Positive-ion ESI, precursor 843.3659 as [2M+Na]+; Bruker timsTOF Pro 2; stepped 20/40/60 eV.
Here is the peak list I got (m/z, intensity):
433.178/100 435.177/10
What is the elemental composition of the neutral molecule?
C20H30N2O5S
